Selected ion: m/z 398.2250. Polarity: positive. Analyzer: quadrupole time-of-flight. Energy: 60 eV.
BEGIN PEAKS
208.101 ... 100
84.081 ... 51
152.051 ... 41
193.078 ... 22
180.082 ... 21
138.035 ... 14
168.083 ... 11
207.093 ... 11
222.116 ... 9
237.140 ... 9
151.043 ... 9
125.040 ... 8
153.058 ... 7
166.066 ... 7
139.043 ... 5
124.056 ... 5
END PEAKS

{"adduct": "[M+H]+", "candidate_formulas": "C22H33ClFNO2 (-1.7 ppm), C23H28FN3O2 (+2.9 ppm), C15H32FN5O4S (+4.6 ppm); 54 CHNOPSFCl formulas within 10 ppm", "formula": "C23H28FN3O2", "precursor_ion": "C23H29FN3O2+", "smiles": "COc1cc(F)ccc1N1CCN(C(C)C(=O)N2CCc3ccccc3C2)CC1", "name": "2-[4-(4-fluoro-2-methoxyphenyl)piperazin-1-yl]-1-(1,2,3,4-tetrahydroisoquinolin-2-yl)propan-1-one"}
